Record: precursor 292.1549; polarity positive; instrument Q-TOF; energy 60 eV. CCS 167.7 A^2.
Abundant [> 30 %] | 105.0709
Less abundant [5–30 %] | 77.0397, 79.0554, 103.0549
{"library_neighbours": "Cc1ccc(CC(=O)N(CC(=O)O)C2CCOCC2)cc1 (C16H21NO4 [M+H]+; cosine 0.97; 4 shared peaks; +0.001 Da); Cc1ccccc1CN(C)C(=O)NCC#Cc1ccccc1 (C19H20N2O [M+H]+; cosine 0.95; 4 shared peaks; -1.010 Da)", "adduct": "[M+H]+", "candidate_formulas": "C16H21NO4 (+1.9 ppm), C6H20ClF2N9 (-7.6 ppm), C16H22ClN3 (-8.9 ppm), C13H25NO4S (-9.6 ppm); 17 CHNOPSFCl formulas within 10 ppm", "formula": "C16H21NO4", "diagnostic_ions": "77.0397 = phenyl", "groups": "carboxylic acid; amide; benzene ring", "smiles": "Cc1cccc(CC(=O)N(CC(=O)O)C2CCOCC2)c1", "name": "2-[2-(3-methylphenyl)-N-(oxan-4-yl)acetamido]acetic acid"}
